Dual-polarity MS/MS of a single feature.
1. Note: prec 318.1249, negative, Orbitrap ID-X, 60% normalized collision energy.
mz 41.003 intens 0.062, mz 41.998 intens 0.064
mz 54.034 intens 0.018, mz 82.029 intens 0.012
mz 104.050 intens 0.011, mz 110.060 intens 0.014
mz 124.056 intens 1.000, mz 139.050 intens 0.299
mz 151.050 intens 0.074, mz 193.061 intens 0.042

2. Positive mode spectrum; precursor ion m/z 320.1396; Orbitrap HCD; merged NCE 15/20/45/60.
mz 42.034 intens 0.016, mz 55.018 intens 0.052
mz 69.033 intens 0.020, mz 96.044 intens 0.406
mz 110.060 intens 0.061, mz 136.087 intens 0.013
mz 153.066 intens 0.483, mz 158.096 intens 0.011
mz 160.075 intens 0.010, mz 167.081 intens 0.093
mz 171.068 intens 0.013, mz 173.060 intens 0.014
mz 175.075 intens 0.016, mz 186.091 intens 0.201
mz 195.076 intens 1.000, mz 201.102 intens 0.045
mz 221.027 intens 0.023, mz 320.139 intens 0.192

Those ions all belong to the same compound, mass 319.1322 from 318.1249 as [M-H]-; 319.1323 from 320.1396 as [M+H]+.
Q: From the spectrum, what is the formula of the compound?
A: C16H18FN3O3
Q: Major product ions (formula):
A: from the [M+H]+ precursor, 195.076 C9H11N2O3+, 167.081 C8H11N2O2+, 153.066 C7H9N2O2+, 55.018 C3H3O+
Q: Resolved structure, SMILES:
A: Cc1ccc(NC(=O)CCc2c(C)[nH]c(=O)n(C)c2=O)cc1F
